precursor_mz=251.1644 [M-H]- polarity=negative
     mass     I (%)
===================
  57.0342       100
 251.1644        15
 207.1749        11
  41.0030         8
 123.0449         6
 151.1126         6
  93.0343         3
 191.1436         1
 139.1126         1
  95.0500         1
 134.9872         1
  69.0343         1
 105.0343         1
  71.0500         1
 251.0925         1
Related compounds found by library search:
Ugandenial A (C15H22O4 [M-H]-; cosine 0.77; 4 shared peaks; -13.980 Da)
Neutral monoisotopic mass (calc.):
252.1725
Molecular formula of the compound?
C15H24O3
Write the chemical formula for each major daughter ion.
207.1749 C14H23O-; 57.0342 C3H5O-; 41.0030 C2HO-
So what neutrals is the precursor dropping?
CO2 (carbon dioxide) to 207.1749
Assigned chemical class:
Lipids and lipid-like molecules > Fatty Acyls > Fatty acids and conjugates
What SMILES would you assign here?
C=C(C=CC(CCC(=O)O)C(C)C)CCC(C)=O
Instrument:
Orbitrap ID-X
CE:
NCE 20/30/60 merged
